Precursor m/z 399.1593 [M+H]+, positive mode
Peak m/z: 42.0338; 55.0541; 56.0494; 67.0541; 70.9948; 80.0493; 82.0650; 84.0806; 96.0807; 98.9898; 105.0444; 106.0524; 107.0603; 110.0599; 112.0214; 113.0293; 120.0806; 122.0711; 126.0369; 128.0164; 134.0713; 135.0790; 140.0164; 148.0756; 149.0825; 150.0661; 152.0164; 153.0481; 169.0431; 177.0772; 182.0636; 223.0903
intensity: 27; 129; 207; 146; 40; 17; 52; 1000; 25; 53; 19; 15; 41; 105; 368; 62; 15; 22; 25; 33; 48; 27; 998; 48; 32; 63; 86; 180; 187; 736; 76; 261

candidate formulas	C11H26N8O4S2 (+0.5 ppm), C19H22N6O2S (-1.2 ppm), C17H16F2N10 (-1.8 ppm), C12H27F4N4O2PS (-2.1 ppm); 73 CHNOPSFCl formulas within 5 ppm
formula	C19H22N6O2S
fragments	223.0903 C11H15N2OS+, 177.0772 C8H9N4O+, 140.0164 C6H6NOS+, 112.0214 C5H6NS+, 84.0806 C5H10N+
diagnostic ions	84.0806 = tetrahydropyridinium (piperidine type)
groups	amide, piperidine, pyrazole, thiazole, pyrimidine
smiles	Cc1ncc(CC(=O)N2CCC(Oc3ncc(-c4cnn(C)c4)cn3)CC2)s1
instrument	Orbitrap ID-X
collision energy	NCE 60
